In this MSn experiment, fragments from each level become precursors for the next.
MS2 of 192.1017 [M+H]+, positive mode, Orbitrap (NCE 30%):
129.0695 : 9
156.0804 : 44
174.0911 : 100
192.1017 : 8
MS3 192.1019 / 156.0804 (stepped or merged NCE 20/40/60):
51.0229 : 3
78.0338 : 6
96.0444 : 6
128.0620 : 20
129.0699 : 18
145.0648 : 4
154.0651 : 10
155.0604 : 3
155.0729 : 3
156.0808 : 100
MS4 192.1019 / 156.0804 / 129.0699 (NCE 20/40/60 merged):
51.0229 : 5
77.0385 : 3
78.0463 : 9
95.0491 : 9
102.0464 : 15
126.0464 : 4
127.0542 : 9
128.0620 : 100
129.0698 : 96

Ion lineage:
C11H14NO2+, minus H4O2 gives C11H10N+, minus CHN gives C10H9+
1. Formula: C11H13NO2
2. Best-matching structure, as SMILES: O=C(O)c1ccccc1N1CCCC1
